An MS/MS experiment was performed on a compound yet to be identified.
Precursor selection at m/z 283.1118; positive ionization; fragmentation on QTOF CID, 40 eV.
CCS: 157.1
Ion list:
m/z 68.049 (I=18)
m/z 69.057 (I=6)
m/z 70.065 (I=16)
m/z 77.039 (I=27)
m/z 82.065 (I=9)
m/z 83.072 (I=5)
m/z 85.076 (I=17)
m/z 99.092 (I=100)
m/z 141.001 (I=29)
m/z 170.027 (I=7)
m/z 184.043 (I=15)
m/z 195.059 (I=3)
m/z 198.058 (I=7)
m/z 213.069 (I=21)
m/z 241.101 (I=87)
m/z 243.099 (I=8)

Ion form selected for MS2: [M+H]+. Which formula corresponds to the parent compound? C13H18N2O3S. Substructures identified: amide, sulfonamide, benzene ring. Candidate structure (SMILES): CC(=O)N1CCCN(S(=O)(=O)c2ccccc2)CC1.
